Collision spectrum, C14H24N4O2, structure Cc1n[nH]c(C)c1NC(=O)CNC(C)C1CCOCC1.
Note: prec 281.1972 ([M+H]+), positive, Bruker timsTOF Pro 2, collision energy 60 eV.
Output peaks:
mass <- c(95.061, 112.088, 124.088, 78.035, 77.040, 68.051, 97.064, 67.055, 93.070, 107.061, 111.081)
rel <- c(1.00, 0.27, 0.09, 0.08, 0.05, 0.04, 0.04, 0.04, 0.03, 0.03, 0.03)
assignment <- c("C5H7N2+", "C5H10N3+", "C6H10N3+", "C5H4N+", "C6H5+", "C4H6N+", "C6H9O+", "C5H7+", "C7H9+", "C6H7N2+", "C7H11O+")
